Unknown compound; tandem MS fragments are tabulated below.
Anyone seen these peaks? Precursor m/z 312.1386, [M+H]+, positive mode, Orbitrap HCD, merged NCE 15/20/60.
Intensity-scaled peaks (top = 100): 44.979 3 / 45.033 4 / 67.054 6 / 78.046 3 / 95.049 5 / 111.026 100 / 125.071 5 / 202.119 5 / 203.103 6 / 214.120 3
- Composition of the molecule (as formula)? C14H21N3O3S
- What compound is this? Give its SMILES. s1c(C)ccc1CNC(=O)N1CCN(C(=O)COC)CC1
